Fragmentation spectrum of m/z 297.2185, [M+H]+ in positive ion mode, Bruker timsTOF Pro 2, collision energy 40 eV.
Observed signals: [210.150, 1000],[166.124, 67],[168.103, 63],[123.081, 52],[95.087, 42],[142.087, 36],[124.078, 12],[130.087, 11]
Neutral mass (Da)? 296.2100
What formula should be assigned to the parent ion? C16H29N2O3+
Key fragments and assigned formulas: 210.150 C12H20NO2+, 168.103 C9H14NO2+, 166.124 C10H16NO+, 142.087 C7H12NO2+, 123.081 C8H11O+, 95.087 C7H11+
How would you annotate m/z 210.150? C12H20NO2+
Anyone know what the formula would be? C16H28N2O3
Which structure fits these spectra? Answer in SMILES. C1COCCN1CCN(CCO)C(=O)C1C2CCCCC21
